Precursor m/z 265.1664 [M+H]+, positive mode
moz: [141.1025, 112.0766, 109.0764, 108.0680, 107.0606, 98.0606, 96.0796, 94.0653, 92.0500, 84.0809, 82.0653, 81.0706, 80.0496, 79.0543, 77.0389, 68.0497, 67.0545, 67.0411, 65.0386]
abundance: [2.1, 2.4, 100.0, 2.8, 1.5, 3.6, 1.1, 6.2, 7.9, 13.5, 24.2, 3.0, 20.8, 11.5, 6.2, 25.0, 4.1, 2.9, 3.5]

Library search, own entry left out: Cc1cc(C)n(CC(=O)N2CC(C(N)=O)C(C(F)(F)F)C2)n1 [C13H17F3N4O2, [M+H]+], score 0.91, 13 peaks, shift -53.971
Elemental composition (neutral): C13H20N4O2
Annotate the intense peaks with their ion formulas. 109.0764 C6H9N2+, 92.0500 C6H6N+, 84.0809 C5H10N+, 82.0653 C5H8N+, 80.0496 C5H6N+, 79.0543 C6H7+, 77.0389 C6H5+, 68.0497 C4H6N+
Key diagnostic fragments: 84.0809 = tetrahydropyridinium (piperidine type)
Assigned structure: Cc1cc(C)n(CC(=O)N2CCCC(C(N)=O)C2)n1
Name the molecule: 1-[2-(3,5-dimethyl-1H-pyrazol-1-yl)acetyl]piperidine-3-carboxamide
Which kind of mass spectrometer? Bruker timsTOF Pro 2
Which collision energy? 60 eV
CCS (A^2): 156.4
